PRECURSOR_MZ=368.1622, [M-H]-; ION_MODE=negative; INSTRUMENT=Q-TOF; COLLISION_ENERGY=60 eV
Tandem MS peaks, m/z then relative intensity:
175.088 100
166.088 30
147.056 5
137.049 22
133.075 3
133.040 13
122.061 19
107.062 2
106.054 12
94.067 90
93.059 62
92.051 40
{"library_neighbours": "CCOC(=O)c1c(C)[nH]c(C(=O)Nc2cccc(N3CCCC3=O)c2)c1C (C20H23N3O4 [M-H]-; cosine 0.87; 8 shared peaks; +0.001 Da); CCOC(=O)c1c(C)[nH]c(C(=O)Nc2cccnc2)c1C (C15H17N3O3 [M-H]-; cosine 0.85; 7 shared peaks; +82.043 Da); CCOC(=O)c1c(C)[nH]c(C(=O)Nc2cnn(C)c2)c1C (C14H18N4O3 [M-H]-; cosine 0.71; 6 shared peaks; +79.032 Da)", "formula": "C20H23N3O4", "fragments": "175.088 C10H11N2O-, 166.088 C9H12NO2-, 137.049 C7H7NO2-, 133.040 C7H5N2O-, 122.061 C7H8NO-, 94.067 C6H8N-, 93.059 C6H7N-, 92.051 C6H6N-", "smiles": "CCOC(=O)c1c(C)[nH]c(C(=O)Nc2ccc(N3CCCC3=O)cc2)c1C"}
